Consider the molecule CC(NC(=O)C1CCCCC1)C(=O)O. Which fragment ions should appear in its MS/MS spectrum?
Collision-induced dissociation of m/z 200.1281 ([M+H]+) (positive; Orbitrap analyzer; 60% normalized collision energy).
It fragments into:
41.0384 (42, C3H5+), 44.0493 (81, C2H6N+), 55.0540 (999, C4H7+), 83.0852 (285, C6H11+)
